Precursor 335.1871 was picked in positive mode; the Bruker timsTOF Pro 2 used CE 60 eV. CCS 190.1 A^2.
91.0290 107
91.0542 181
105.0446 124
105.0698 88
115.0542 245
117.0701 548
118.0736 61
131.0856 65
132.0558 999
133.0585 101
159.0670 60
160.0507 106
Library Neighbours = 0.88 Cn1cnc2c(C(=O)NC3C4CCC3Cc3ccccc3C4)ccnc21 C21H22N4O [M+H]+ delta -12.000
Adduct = [M+H]+
Neutral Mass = 334.1794
Formula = C20H22N4O
Smiles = Cn1cnc2c(C(=O)NCC3CCc4ccccc4CC3)ccnc21
